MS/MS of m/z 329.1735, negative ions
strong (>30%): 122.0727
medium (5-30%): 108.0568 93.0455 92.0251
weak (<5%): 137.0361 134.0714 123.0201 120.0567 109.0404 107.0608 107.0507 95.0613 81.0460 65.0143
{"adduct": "[M-H]-", "candidate_formulas": "C16H22N6O2 (+1.1 ppm), C16H24F6 (+7.7 ppm), C12H28ClFN4O3 (-7.9 ppm); 36 CHNOPSFCl formulas within 10 ppm", "formula": "C16H22N6O2", "fragments": "123.0201 C5H3N2O2-; 122.0727 C6H8N3-; 108.0568 C5H6N3-; 107.0608 C6H7N2-; 93.0455 C5H5N2-; 92.0251 C4H2N3-", "rdbe": "9", "smiles": "c1(C)onc(CC)c1NC(=O)N1CCN(c2ccnc(C)n2)CC1", "instrument": "Bruker timsTOF Pro 2", "collision_energy": "60 eV", "ccs": "187.0"}
